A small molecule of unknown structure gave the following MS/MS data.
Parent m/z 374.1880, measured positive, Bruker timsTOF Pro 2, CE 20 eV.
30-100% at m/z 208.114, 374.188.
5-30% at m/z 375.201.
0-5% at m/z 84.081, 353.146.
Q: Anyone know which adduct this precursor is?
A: [M+H]+
Q: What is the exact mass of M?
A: 373.1802
Q: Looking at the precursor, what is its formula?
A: C20H25FN3O3+
Q: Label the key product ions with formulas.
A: 208.114 C12H15FNO+
Q: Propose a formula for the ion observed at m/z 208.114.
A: C12H15FNO+
Q: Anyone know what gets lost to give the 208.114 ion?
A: C8H10N2O2
Q: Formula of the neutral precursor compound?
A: C20H24FN3O3
Q: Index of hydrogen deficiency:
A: 10
Q: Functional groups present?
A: amide, tertiary amine, benzene ring, pyridine, pyrrolidine, aryl fluoride
Q: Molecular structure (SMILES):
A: CC(=O)NCc1cc(OC2CCN(CCOc3ccc(F)cc3)C2)ccn1
